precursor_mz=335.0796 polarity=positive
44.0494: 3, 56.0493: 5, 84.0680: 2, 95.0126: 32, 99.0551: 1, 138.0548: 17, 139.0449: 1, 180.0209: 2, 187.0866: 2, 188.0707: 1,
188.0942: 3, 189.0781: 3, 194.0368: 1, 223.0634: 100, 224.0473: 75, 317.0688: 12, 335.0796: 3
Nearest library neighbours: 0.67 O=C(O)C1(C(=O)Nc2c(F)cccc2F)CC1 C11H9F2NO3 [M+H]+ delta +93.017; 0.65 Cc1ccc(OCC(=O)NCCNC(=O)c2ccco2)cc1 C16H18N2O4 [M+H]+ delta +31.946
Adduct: [M+H]+
How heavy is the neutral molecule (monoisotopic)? 334.0720
Formula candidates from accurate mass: C13H18O8S (+0.3 ppm), C16H15ClN2O4 (+0.9 ppm), C14H20ClO5P (-4.1 ppm), C11H15ClF4N2O3 (+4.8 ppm); 47 CHNOPSFCl formulas within 5 ppm
What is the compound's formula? C16H15ClN2O4
Which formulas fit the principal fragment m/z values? 317.0688 C16H14ClN2O3+; 224.0473 C11H11ClNO2+; 223.0634 C11H12ClN2O+; 138.0548 C7H8NO2+; 95.0126 C5H3O2+
Which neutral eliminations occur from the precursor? H2O (water) to 317.0688
Equivalents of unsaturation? 10
Translate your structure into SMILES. O=C(NCCN1Cc2cc(Cl)ccc2OCC1=O)c1ccoc1
Instrument: Orbitrap ID-X
Energy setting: 30% (normalized)
